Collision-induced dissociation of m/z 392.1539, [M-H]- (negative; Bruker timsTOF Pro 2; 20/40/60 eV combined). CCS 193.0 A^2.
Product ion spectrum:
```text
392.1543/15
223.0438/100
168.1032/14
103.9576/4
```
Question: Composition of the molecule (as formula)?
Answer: C20H27NO5S
Question: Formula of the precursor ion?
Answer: C20H26NO5S-
Question: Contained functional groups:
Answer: carboxylic acid, amide, sulfone, benzene ring, pyrrolidine
Question: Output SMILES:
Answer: C(=O)(CS(=O)(=O)CCCc1ccccc1)N1C(C(=O)O)CC2CCCCC21
